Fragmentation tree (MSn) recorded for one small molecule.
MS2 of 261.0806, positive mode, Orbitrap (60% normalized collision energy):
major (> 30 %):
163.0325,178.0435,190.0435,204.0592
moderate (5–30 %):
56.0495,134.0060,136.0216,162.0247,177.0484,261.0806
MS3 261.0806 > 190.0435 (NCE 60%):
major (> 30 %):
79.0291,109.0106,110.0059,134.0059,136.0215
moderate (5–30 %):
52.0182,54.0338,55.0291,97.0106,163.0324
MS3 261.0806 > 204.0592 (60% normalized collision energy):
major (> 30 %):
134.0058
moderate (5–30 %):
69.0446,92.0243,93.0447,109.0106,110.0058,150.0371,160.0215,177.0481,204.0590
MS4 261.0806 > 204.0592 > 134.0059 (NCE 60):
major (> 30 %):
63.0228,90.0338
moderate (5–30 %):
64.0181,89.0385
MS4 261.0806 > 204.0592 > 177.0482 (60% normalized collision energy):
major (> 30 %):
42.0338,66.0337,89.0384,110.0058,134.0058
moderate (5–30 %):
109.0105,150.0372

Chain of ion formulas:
C12H13N4OS+ -(C3H5NO)-> C9H8N3S+
C12H13N4OS+ -(C2H3NO)-> C10H10N3S+ -(CHN)-> C9H9N2S+
{"adduct": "[M+H]+", "formula": "C12H12N4OS", "smiles": "O=C1CN(c2cc(-c3cccs3)ncn2)CCN1"}
